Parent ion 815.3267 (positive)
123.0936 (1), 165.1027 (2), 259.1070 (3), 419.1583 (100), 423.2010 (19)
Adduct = [2M+Na]+
Formula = C22H24N2O5
Precursor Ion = C44H48N4NaO10+
Fragments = 419.1583 C22H24N2NaO5+
Smiles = CCOc1ccccc1N1CC(C(=O)N2CCOc3cc(O)ccc3C2)CC1=O
Instrument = Bruker timsTOF Pro 2
Collision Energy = 60 eV
Ccs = 269.6
